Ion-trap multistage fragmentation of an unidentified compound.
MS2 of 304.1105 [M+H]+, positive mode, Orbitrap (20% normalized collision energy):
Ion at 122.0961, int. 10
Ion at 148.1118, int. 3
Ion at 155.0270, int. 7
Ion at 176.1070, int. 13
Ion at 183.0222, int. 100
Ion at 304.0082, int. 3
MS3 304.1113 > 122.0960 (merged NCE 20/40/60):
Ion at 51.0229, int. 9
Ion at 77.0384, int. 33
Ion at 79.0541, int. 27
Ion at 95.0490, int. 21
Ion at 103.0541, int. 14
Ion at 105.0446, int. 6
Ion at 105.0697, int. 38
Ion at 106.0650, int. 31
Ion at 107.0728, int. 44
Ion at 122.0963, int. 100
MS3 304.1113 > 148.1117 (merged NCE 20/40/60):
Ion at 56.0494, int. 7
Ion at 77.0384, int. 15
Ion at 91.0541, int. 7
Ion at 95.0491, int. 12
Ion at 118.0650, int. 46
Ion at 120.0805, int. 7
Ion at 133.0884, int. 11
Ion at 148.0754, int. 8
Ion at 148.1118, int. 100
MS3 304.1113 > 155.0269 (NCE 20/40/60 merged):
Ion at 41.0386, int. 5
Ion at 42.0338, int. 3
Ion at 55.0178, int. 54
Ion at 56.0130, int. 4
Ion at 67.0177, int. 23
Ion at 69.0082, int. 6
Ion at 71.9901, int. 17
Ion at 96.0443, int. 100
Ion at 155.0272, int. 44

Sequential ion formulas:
C15H18N3O2S+ -(C7H6N2O2S)-> C8H12N+
C15H18N3O2S+ -(C9H11NO)-> C6H7N2OS+
1. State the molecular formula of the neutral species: C15H17N3O2S
2. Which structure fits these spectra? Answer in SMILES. O=C(CSc1nc(=O)cc(C)[nH]1)Nc1cc(C)ccc1C
